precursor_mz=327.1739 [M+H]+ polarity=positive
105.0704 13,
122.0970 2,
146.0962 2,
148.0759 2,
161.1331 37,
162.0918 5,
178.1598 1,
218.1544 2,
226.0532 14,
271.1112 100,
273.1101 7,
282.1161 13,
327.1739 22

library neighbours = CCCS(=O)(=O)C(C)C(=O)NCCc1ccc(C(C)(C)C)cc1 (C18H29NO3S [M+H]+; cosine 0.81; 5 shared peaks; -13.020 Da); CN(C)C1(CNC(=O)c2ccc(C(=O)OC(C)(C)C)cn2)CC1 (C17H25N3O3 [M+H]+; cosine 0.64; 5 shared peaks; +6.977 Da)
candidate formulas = C14H20F2N6O (-0.1 ppm), C16H26N2O3S (+0.6 ppm), C16H23F5O (-0.9 ppm), C14H31O4PS (-4.4 ppm), C21H23FO2 (-4.9 ppm); 37 CHNOPSFCl formulas within 10 ppm
formula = C16H26N2O3S
precursor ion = C16H27N2O3S+
fragments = 282.1161 C14H20NO3S+; 271.1112 C12H19N2O3S+; 226.0532 C10H12NO3S+; 162.0918 C10H12NO+; 161.1331 C12H17+; 105.0704 C8H9+
neutral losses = C2H7N (dimethylamine or ethylamine) to 282.1161; C4H8 (butene) to 271.1112
groups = amide, sulfonamide, benzene ring
smiles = CN(C)S(=O)(=O)CC(=O)NCCc1ccc(C(C)(C)C)cc1
instrument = Bruker timsTOF Pro 2
collision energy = 20 eV
ccs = 181.3
